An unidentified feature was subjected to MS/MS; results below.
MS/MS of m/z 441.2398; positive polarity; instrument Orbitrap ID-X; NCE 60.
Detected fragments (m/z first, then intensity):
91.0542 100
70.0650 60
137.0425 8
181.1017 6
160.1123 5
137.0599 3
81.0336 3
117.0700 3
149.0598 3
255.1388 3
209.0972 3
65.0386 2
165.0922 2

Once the [M+H]+ adduct is accounted for, M = 441.2398 - 1.0073 = 440.2325 Da.
Even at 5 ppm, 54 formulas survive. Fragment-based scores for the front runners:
C18H32N8O3S +1.6 ppm, 99%
C23H29FN6O2 -2.5 ppm, 96%
C25H32N2O5 +3.2 ppm, 96%
C24H33N4O2P -3.6 ppm, 96%
Fragment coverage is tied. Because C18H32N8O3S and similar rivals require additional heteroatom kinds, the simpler C25H32N2O5 is chosen (+3.2 ppm; RDBE 11).
Candidate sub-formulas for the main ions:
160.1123 C11H14N+, loss of C14H19NO5
149.0598 C9H9O2+, loss of C16H24N2O3
137.0599 C8H9O2+, loss of C17H24N2O3
117.0700 C9H9+, loss of C16H24N2O5
91.0542 C7H7+, loss of C18H26N2O5; benzyl/tropylium
81.0336 C5H5O+, loss of C20H28N2O4
70.0650 C4H8N+, loss of C21H25NO5; pyrrolinium (proline/pyrrolidine immonium)
The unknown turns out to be BENZYL 2-{[2-(3,4-DIETHOXYPHENYL)ETHYL]CARBAMOYL}PYRROLIDINE-1-CARBOXYLATE; its formula is C25H32N2O5 and its SMILES is CCOc1ccc(CCNC(=O)C2CCCN2C(=O)OCc2ccccc2)cc1OCC.
